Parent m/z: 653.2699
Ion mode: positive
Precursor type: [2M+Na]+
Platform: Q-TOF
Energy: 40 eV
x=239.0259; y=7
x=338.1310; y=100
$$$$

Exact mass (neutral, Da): 315.1405
Empirical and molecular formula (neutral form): C17H21N3OS
Formula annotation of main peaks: 239.0259 C11H8N2NaOS+
Compound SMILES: CC1CCCN(C(=O)Nc2ncc(Cc3ccccc3)s2)C1
Identity: N-(5-benzyl-1,3-thiazol-2-yl)-3-methylpiperidine-1-carboxamide
